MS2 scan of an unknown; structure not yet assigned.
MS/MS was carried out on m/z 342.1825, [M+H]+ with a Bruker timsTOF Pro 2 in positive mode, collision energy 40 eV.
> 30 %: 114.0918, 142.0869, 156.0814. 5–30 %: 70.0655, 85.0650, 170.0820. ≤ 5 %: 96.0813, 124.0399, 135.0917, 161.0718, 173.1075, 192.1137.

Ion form [M+H]+; neutral M computed as 342.1825 - 1.0073 = 341.1752.
Candidates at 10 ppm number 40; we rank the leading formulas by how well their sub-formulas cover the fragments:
C19H23N3O3 +3.8 ppm, 99%
C10H25FN7O3P +3.4 ppm, 98%
C9H21F2N9O3 +4.9 ppm, 98%
C12H20FN9O2 +8.3 ppm, 95%
Final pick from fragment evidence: C19H23N3O3, at +3.8 ppm, RDBE 10.
Major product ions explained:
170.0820 C8H12NO3+, loss of C11H12N2
156.0814 C11H10N+, loss of C8H14N2O3
142.0869 C7H12NO2+, loss of C12H12N2O
114.0918 C6H12NO+, loss of C13H12N2O2
85.0650 C5H9O+, loss of C14H15N3O2
70.0655 C4H8N+, loss of C15H16N2O3
Substructure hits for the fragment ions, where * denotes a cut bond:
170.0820 *C(=O)CN1CCCCC(O)C1=O
156.0814 *CCc1cccc2cccnc12
142.0869 *CN1CCCCC(O)C1=O
85.0650 *CCCCC(*)O
We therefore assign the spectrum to O=C(CN1CCCCC(O)C1=O)NCCc1cccc2cccnc12, a compound of formula C19H23N3O3.
